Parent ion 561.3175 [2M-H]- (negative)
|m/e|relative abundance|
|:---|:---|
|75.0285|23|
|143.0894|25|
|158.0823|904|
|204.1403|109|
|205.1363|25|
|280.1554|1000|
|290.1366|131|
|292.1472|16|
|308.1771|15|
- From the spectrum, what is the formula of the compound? C15H23NO4
- Which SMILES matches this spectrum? COC1CC(CC(=O)O)N(C(=O)CC2=CCCCC2)C1
- Which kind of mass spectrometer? Bruker timsTOF Pro 2
- Energy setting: stepped 20/40/60 eV
- Collision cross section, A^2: 231.1
